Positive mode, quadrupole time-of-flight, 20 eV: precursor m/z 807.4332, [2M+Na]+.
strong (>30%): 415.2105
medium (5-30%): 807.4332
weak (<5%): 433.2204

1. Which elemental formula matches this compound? C23H28N4O2
2. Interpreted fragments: 415.2105 C23H28N4NaO2+
